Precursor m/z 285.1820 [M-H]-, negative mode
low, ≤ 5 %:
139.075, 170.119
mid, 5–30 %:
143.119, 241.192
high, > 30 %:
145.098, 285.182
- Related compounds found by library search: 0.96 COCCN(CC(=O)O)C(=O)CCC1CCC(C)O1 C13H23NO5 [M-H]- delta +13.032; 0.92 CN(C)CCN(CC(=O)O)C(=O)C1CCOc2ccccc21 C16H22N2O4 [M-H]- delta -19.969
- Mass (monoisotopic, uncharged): 286.1893
- Empirical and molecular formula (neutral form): C14H26N2O4
- Fragment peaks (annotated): 241.192 C13H25N2O2-, 170.119 C9H16NO2-, 145.098 C6H13N2O2-, 143.119 C7H15N2O-, 139.075 C8H11O2-
- Functional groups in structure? carboxylic acid, amide, tertiary amine
- Output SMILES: CC1CCC(CCC(=O)N(CCN(C)C)CC(=O)O)O1
- Structure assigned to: 2-{N-[2-(dimethylamino)ethyl]-3-(5-methyloxolan-2-yl)propanamido}acetic acid
- MS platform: Bruker timsTOF Pro 2
- Which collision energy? 20 eV
- Collision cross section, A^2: 197.1
